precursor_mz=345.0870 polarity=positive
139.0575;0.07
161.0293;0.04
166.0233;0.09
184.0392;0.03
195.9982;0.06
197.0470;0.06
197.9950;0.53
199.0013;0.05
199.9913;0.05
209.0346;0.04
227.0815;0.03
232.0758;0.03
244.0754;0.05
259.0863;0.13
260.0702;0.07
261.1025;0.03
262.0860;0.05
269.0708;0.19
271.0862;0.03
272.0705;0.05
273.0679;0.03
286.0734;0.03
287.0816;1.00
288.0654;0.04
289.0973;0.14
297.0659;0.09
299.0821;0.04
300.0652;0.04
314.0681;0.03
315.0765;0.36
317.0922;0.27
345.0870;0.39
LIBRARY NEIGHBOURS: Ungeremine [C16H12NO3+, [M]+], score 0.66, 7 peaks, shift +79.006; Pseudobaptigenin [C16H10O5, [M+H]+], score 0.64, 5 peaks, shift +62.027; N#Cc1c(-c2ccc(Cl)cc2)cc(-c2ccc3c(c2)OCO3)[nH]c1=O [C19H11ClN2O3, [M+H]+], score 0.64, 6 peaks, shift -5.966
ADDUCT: [M+H]+
CANDIDATE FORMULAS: C20H12N2O4 (0.0 ppm), C8H18ClF4N4O2P (+1.5 ppm), C9H15ClF2N6O4 (-4.1 ppm), C13H14F6N2S (+4.5 ppm), C13H9FN8O3 (+4.5 ppm); 55 CHNOPSFCl formulas within 5 ppm
FORMULA: C20H12N2O4
NEUTRAL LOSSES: CO (carbon monoxide) to 317.0922; CH2O (formaldehyde) to 315.0765
RDBE: 16
SMILES: N#Cc1c(-c2ccc3c(c2)OCO3)c2c([nH]c1=O)-c1ccccc1OC2
INSTRUMENT: Orbitrap ID-X
COLLISION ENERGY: NCE 45
